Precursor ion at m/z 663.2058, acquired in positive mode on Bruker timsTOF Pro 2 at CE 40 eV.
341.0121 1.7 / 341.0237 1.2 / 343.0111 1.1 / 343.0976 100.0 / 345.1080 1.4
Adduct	[2M+Na]+
Formula	C15H14F2N4O2
Fragments	343.0976 C15H14F2N4NaO2+
